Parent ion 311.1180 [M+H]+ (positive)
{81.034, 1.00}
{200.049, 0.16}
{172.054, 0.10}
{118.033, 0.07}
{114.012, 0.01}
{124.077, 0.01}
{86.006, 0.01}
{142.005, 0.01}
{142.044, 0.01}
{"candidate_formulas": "C13H18N4O3S (+2.5 ppm), C16H14F4N2 (+4.6 ppm), C14H19N2O4P (+8.0 ppm); 45 CHNOPSFCl formulas within 10 ppm", "formula": "C13H18N4O3S", "smiles": "COCCn1cnnc1SCC(=O)N(C)Cc1ccco1", "instrument": "Bruker timsTOF Pro 2", "collision_energy": "40 eV", "ccs": "169.5"}
